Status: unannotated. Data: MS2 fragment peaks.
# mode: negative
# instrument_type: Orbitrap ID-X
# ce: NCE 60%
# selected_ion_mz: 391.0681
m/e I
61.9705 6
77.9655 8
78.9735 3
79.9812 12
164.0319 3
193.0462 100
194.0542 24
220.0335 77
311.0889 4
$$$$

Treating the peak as [M-H]- leaves a neutral of 391.0681 + 1.0073 = 392.0754 Da.
Of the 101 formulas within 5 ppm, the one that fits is C17H14F2N4O3S (-0.2 ppm, RDBE 12).
Consistent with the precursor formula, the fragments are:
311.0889 C17H11F2N3O-, loss of H2NO2S
220.0335 C10H4F2N3O-, loss of C7H9NO2S
194.0542 C9H6F2N3-, loss of C8H7NO3S
164.0319 C9H4F2N-, loss of C8H9N3O3S
79.9812 H2NO2S-, loss of C17H11F2N3O
78.9735 HNO2S-, loss of C17H12F2N3O
77.9655 NO2S-, loss of C17H13F2N3O
61.9705 NOS-, loss of C17H13F2N3O2
Answer: C17H14F2N4O3S, NS(=O)(=O)Cc1ccc(C(=O)Nc2cc(-c3cc(F)cc(F)c3)[nH]n2)cc1
Remember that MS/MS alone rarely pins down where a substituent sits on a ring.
